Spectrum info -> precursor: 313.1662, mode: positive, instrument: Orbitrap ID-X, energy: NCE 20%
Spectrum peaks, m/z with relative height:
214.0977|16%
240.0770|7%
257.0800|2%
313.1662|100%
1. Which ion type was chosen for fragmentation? [M+H]+
2. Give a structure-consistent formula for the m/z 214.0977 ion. C12H12N3O+
3. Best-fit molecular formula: C17H20N4O2
4. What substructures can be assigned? amide; pyridine; pyrimidine
5. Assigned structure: CCC(C)NC(=O)c1cc2c(=O)n3cccc(C)c3nc2n1C
